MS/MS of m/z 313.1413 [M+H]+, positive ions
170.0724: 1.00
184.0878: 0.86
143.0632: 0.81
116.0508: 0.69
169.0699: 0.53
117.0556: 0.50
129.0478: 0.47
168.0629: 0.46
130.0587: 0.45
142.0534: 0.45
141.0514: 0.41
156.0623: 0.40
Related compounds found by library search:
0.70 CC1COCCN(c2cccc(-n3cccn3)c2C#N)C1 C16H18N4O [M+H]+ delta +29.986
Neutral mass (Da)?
312.1335
Which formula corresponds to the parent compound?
C15H16N6O2
Major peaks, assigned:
184.0878 C11H10N3+, 170.0724 C10H8N3+
Please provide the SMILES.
CCn1nncc1C=Cc1cc(C(=O)O)c2c(C)nn(C)c2n1
MS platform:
Bruker timsTOF Pro 2
CE:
60 eV
CCS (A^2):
182.1
